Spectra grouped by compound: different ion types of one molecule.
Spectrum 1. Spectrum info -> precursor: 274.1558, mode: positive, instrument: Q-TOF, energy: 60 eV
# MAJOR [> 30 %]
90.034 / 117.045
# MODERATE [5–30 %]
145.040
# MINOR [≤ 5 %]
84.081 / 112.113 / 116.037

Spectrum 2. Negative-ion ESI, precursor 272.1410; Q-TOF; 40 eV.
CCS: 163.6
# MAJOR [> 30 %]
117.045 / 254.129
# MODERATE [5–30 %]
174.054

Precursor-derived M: 273.1485 from 274.1558 as [M+H]+; 273.1483 from 272.1410 as [M-H]-.
Elemental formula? C15H19N3O2
Write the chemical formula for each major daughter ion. from the [M-H]- precursor, 254.129 C15H16N3O-, 117.045 C7H5N2-
Record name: 3-ethyl-1-{1H-pyrrolo[2,3-b]pyridine-2-carbonyl}piperidin-3-ol
Output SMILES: CCC1(O)CCCN(C(=O)c2cc3cccnc3[nH]2)C1
